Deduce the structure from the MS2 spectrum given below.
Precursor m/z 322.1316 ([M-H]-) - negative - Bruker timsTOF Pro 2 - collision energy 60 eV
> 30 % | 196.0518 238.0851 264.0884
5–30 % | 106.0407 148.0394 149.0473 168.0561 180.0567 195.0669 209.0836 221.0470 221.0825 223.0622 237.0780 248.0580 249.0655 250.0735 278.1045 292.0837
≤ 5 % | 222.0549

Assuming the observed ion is [M-H]-, M is 322.1316 + 1.0073 = 323.1389 Da.
Formula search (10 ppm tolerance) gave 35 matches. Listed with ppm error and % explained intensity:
C17H17N5O2 +2.0 ppm, 100%
C9H21N7O4S +4.0 ppm, 96%
C10H22FN7S2 +8.2 ppm, 91%
C15H16F3N5 +9.6 ppm, 98%
Record: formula C17H17N5O2; mass accuracy +2.0 ppm; RDBE 12; chosen by fragment support.
Fragment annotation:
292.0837 C15H10N5O2-, loss of C2H6
278.1045 C15H12N5O-, loss of C2H4O
264.0884 C14H10N5O-, loss of C3H6O
250.0735 C13H8N5O-, loss of C4H8O
248.0580 C13H6N5O-, loss of C4H10O
237.0780 C13H9N4O-, loss of C4H7NO
223.0622 C12H7N4O-, loss of C5H9NO
Record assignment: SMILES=CCN1C(=O)CCc2cc(Nc3ncnc4onc(C)c34)ccc21; formula=C17H17N5O2
